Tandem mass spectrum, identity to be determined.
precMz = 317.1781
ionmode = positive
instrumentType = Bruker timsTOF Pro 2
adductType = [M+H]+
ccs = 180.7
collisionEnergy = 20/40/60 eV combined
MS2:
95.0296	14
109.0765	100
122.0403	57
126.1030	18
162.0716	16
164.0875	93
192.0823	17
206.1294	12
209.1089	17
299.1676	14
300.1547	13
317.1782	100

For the [M+H]+ case the neutral comes to 317.1781 - 1.0073 = 316.1708 Da.
Mass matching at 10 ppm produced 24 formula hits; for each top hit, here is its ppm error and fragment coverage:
C14H22F2N4O2 -0.8 ppm, 88%
C17H21FN4O +2.8 ppm, 97%
C14H25FN4OS -7.9 ppm, 87%
With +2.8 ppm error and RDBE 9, C17H21FN4O fits the fragments better than the alternatives.
Annotated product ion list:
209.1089 C11H14FN2O+, loss of C6H8N2
192.0823 C11H11FNO+, loss of C6H11N3
164.0875 C10H11FN+, loss of C7H11N3O
162.0716 C10H9FN+, loss of C7H13N3O
126.1030 C6H12N3+, loss of C11H10FNO
122.0403 C7H5FN+, loss of C10H17N3O
109.0765 C6H9N2+, loss of C11H13FN2O
Give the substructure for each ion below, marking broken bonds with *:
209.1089 *NC(=O)C1CCN(c2ccccc2F)C1
192.0823 *C(=O)C1CCN(c2ccccc2F)C1
164.0875 *C1CCN(c2ccccc2F)C1
162.0716 *C1CCN(c2ccccc2F)C1
Answer: N-[(3-ethyl-1H-pyrazol-5-yl)methyl]-1-(2-fluorophenyl)pyrrolidine-3-carboxamide; C17H21FN4O; CCc1cc(CNC(=O)C2CCN(c3ccccc3F)C2)[nH]n1
